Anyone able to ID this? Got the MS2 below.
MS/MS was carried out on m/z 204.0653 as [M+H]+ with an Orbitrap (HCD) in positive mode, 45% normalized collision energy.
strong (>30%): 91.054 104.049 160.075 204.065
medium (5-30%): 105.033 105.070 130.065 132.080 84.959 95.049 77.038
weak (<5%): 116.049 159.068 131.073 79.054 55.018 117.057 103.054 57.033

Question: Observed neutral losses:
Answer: CO2 (carbon dioxide) to 160.075
Question: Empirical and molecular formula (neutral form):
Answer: C11H9NO3
Question: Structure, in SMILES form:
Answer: Cc1nc(-c2ccccc2)oc1C(=O)O
